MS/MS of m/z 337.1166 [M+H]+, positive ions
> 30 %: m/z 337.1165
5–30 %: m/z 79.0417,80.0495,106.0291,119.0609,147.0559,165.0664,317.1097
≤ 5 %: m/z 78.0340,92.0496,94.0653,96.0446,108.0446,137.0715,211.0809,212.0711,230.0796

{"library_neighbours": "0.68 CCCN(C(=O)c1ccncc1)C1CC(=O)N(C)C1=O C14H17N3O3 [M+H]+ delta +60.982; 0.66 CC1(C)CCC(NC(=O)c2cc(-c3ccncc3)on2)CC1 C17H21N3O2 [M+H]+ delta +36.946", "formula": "C17H15F3N2O2", "smiles": "O=C(c1ccncc1)N1CC(O)CC1c1cccc(C(F)(F)F)c1", "instrument": "Bruker timsTOF Pro 2", "collision_energy": "stepped 20/40/60 eV", "ccs": "171.3"}
